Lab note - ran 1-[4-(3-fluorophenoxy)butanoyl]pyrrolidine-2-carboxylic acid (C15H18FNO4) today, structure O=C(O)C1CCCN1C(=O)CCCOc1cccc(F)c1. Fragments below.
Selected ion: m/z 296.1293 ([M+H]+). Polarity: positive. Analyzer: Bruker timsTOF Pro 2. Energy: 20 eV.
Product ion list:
Intense, > 30 %:
184.0974	116.0715
Moderate, 5–30 %:
296.1304	181.0668
Faint, ≤ 5 %:
70.0666	250.1242
Collision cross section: 168.2
